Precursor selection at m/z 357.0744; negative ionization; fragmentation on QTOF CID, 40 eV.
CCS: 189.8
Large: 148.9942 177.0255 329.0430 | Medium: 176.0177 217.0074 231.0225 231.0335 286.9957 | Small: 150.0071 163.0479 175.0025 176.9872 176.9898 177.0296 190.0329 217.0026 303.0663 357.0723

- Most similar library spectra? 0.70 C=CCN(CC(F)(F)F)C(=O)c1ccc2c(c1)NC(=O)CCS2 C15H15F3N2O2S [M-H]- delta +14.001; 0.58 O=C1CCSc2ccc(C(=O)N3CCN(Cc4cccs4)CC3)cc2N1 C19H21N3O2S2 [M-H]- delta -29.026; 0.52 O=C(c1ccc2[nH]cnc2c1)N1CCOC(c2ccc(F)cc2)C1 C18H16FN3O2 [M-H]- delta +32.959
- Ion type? [M-H]-
- Neutral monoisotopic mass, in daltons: 358.0810
- Anyone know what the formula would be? C18H18N2O2S2
- Structure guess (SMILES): C=CCN(Cc1cccs1)C(=O)c1ccc2c(c1)NC(=O)CCS2
- Can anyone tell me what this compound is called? 4-oxo-N-(prop-2-en-1-yl)-N-[(thiophen-2-yl)methyl]-2,3,4,5-tetrahydro-1,5-benzothiazepine-7-carboxamide
